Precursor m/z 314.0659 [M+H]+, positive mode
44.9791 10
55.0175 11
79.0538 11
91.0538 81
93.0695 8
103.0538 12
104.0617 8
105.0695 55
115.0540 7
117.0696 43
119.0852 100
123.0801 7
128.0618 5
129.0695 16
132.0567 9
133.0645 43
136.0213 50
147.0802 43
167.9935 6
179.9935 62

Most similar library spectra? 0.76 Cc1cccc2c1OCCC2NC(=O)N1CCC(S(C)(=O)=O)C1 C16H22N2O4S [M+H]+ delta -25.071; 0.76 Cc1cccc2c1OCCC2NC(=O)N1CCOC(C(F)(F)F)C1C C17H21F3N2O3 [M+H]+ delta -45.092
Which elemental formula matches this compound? C17H15NOS2
Total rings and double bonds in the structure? 11
Connectivity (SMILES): c1ccc2sc(SCC(=O)c3ccc(C)cc3C)nc2c1
Compound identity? 2-(1,3-benzothiazol-2-ylsulfanyl)-1-(2,4-dimethylphenyl)ethanone
Instrument: Orbitrap ID-X
Collision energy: NCE 60
